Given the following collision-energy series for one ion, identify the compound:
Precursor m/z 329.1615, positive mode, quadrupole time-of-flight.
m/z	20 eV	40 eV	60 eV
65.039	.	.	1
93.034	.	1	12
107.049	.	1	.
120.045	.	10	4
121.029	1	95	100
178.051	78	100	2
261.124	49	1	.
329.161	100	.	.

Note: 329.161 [C17H21N4O3+] is the top peak at low CE, replaced by 121.029 [C7H5O2+] once the energy is high.
1. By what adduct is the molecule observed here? [M+H]+
2. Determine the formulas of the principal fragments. 261.124 C14H17N2O3+; 178.051 C9H8NO3+; 121.029 C7H5O2+; 93.034 C6H5O+
3. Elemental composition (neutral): C17H20N4O3
4. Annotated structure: NC(=O)COc1ccc(C(=O)N2CCCC(n3ccnc3)C2)cc1
5. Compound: 2-{4-[3-(1H-imidazol-1-yl)piperidine-1-carbonyl]phenoxy}acetamide
